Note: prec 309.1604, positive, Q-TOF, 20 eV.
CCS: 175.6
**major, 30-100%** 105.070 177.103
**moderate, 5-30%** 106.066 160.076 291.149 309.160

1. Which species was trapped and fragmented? [M+H]+
2. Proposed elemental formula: C19H20N2O2
3. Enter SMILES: CC(C(=O)NC1CCN(c2ccccc2)C1=O)c1ccccc1
